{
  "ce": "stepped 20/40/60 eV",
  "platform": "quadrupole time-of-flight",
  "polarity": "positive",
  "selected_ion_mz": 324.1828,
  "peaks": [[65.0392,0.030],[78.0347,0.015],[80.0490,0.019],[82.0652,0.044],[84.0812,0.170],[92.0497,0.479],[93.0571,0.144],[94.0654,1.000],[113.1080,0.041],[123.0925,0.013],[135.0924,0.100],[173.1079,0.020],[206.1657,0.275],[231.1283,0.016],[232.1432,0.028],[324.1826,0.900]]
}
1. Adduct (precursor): [M+H]+
2. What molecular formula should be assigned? C18H21N5O
3. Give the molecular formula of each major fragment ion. 206.1657 C12H20N3+, 94.0654 C6H8N+, 92.0497 C6H6N+
4. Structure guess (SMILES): CN(Cc1cccnc1)CC1CCN(C(=O)c2cc(C#N)c[nH]2)C1
5. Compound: 5-[3-({methyl[(pyridin-3-yl)methyl]amino}methyl)pyrrolidine-1-carbonyl]-1H-pyrrole-3-carbonitrile
